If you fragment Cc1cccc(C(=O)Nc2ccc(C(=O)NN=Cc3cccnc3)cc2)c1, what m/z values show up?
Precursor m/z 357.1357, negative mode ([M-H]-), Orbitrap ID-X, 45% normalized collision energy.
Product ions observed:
ions = {210.0925: 100, 209.0846: 22, 253.0985: 20, 122.0247: 16, 41.9983: 16, 91.0552: 7, 235.0878: 7, 118.0298: 6}
